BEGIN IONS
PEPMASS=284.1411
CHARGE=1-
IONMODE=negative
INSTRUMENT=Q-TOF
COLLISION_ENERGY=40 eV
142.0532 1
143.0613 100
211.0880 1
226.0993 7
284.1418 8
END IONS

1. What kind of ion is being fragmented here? [M-H]-
2. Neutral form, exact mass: 285.1477
3. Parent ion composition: C16H18N3O2-
4. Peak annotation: 226.0993 C13H12N3O-; 143.0613 C9H7N2-
5. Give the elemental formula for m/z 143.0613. C9H7N2-
6. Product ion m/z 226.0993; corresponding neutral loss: C3H6O
7. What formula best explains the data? C16H19N3O2
8. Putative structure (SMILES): C(=O)(NCC1(CO)CCC1)c1c[nH]c(-c2ccccc2)n1
9. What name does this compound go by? N-{[1-(hydroxymethyl)cyclobutyl]methyl}-2-phenyl-1H-imidazole-4-carboxamide
